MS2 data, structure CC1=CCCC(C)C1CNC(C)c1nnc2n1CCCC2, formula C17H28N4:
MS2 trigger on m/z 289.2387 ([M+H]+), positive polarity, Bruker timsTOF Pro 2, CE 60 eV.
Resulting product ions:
67.055 (20) C5H7+
79.055 (90) C6H7+
81.070 (179) C6H9+
82.040 (259) C3H4N3+
83.048 (176) C3H5N3+
95.087 (23) C7H11+
96.056 (106) C4H6N3+
109.063 (36) C5H7N3+
124.088 (1000) C6H10N3+
CCS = 176.6
